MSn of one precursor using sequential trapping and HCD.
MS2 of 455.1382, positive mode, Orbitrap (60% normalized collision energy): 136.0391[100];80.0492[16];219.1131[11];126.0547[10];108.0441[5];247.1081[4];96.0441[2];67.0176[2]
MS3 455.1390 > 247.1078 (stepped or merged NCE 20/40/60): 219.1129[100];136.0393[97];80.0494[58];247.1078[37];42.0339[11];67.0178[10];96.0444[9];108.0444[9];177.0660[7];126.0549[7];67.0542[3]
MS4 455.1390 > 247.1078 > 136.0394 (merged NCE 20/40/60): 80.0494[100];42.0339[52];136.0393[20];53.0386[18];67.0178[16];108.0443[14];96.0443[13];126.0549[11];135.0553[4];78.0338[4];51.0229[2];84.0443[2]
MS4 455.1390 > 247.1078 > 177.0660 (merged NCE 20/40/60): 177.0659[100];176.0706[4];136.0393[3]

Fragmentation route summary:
C22H23N4O5S+ -(C9H8N2O2S)-> C13H15N2O3+ -(C6H9NO)-> C7H6NO2+
C22H23N4O5S+ -(C9H8N2O2S)-> C13H15N2O3+ -(C4H6O)-> C9H9N2O2+
ADDUCT	[M+H]+
FORMULA	C22H22N4O5S
SMILES	Cn1ccc(C(=O)N2CCCCC2C(=O)Nc2nc3cc4c(cc3s2)OCCO4)cc1=O
